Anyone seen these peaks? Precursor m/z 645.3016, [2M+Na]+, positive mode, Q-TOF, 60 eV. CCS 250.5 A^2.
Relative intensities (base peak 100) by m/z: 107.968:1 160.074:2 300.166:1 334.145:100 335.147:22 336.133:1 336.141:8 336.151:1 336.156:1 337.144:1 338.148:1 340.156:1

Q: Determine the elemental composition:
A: C16H25NO3S
Q: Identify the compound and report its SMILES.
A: c1ccc(C2CCCN2S(=O)(=O)CC2(C)CCCCC2)o1
